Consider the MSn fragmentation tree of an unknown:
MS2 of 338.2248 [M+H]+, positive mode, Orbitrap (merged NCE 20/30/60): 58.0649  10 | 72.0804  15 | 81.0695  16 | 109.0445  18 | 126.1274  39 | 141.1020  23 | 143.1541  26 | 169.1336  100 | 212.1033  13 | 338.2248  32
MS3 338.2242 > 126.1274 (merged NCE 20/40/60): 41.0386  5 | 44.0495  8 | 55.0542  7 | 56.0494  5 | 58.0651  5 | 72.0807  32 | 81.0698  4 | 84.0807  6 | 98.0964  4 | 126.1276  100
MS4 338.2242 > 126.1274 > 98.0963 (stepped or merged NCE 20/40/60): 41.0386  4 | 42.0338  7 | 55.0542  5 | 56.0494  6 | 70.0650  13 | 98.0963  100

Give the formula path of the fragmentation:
C18H29FN3O2+ -(C10H13FN2O2)-> C8H16N+ -(C2H4)-> C6H12N+
- Deduce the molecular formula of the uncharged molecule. C18H28FN3O2
- Suggested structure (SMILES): CCN1CCCCC1CNC(=O)NCC(CO)c1ccc(F)cc1
- Title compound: 3-[(1-ethylpiperidin-2-yl)methyl]-1-[2-(4-fluorophenyl)-3-hydroxypropyl]urea
